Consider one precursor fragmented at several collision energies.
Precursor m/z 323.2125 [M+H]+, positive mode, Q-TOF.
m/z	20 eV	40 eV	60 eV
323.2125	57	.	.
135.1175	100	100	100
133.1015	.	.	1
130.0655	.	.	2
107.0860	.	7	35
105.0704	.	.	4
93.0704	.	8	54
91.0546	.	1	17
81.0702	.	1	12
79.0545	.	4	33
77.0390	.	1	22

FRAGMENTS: 135.1175 C10H15+, 107.0860 C8H11+, 93.0704 C7H9+, 81.0702 C6H9+, 79.0545 C6H7+, 77.0390 C6H5+
FORMULA: C21H26N2O
SMILES: O=C(CCn1ccc2ccccc21)NC12CC3CC(CC(C3)C1)C2
NAME: N-(adamantan-1-yl)-3-(1H-indol-1-yl)propanamide
